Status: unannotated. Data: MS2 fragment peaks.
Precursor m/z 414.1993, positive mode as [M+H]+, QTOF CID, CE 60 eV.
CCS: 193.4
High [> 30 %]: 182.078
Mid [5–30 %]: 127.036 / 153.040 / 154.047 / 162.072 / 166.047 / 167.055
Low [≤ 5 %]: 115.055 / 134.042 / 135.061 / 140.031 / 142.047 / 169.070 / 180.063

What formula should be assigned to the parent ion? C23H26F2N3O2+. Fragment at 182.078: C10H10F2N+. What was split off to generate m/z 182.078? C13H16N2O2. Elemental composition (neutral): C23H25F2N3O2. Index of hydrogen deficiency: 12. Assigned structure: O=C(Nc1ccccc1)C1CCN(C(=O)CN2CCCc3cc(F)cc(F)c32)CC1.
